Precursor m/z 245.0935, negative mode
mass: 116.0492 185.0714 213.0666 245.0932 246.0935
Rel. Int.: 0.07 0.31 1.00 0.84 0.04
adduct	[M-H]-
candidate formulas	C13H14N2O3 (+1.4 ppm), C10H15FN2O4 (-3.3 ppm), C8H15ClN6O (+4.8 ppm), C11H19O4P (-5.4 ppm), C13H17ClF2 (+8.5 ppm); 16 CHNOPSFCl formulas within 10 ppm
formula	C13H14N2O3
fragments	213.0666 C12H9N2O2-, 185.0714 C11H9N2O-, 116.0492 C8H6N-
rdbe	8
smiles	COC(=O)C(C)NC(=O)c1ccc2[nH]ccc2c1
name	methyl (2R)-2-[(1H-indol-5-yl)formamido]propanoate
instrument	Bruker timsTOF Pro 2
collision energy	20 eV
ccs	161.7
